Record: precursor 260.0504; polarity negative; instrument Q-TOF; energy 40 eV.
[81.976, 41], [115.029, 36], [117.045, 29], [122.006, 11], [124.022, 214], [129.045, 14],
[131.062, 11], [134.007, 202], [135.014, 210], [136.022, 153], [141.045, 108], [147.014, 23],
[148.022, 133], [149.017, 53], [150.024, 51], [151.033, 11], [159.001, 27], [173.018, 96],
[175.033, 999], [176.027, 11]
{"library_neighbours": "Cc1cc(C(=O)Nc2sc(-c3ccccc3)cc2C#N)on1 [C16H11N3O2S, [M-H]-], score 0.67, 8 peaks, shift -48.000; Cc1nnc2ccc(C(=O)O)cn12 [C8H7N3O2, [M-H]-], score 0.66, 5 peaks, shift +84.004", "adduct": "[M-H]-", "candidate_formulas": "C20H7N (-0.7 ppm), C10H5F2N7 (+0.9 ppm), C12H11N3O2S (+1.8 ppm), C6H14Cl2FN5O (+6.6 ppm), C5H14ClFN5O2P (+7.3 ppm); 32 CHNOPSFCl formulas within 10 ppm", "formula": "C12H11N3O2S", "smiles": "Cc1cc(C(=O)Nc2sc(C)c(C)c2C#N)on1"}
